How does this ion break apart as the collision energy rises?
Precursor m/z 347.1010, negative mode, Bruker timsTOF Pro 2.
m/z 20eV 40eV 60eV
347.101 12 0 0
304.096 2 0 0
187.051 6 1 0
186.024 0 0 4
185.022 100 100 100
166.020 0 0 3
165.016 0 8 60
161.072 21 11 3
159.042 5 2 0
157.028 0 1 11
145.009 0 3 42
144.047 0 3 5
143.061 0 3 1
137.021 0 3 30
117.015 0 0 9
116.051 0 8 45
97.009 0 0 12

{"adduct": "[M-H]-", "fragments": "185.022 C9H4F3O-; 165.016 C9H3F2O-; 161.072 C9H9N2O-; 157.028 C8H4F3-; 145.009 C9H2FO-; 137.021 C8H3F2-; 116.051 C8H6N-; 97.009 C8H-", "formula": "C18H15F3N2O2", "smiles": "c1(C(F)(F)F)ccc(CC(=O)N2c3ccccc3CC2C(N)=O)cc1"}
